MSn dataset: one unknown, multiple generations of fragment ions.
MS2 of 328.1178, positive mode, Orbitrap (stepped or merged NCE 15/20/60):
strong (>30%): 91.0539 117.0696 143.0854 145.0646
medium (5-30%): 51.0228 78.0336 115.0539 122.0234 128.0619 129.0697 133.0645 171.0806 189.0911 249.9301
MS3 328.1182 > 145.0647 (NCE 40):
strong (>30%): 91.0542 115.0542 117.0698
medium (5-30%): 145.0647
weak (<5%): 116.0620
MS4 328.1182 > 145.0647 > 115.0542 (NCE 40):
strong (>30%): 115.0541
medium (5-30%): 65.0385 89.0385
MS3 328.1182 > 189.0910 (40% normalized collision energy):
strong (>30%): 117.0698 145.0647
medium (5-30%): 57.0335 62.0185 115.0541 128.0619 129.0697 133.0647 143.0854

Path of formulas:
C18H18NO5+ -(C8H9NO4)-> C10H9O+ -(CH2O)-> C9H7+
C18H18NO5+ -(C6H5NO3)-> C12H13O2+
Which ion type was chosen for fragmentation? [M+H]+
Which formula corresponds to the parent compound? C18H17NO5
Which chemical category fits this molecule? Benzenoids > Benzene and substituted derivatives > Nitrobenzenes
Tentative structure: O=C1OC(COc2ccccc2[N+](=O)[O-])CC1Cc1ccccc1
Identified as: 3BDO
